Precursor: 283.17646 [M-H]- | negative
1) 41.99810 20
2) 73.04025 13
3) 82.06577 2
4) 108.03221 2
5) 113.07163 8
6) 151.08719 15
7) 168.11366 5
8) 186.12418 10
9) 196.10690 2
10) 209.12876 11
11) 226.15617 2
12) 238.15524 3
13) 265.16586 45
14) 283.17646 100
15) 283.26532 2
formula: C13H24N4O3
class: Amino acids, peptides, and analogues
smiles: C(N)(=O)CNC(=O)C(CC(C)C)NC(=O)C1CCCN1
name: Melanostatin
instrument: Orbitrap ID-X
collision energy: merged NCE 20/30/60
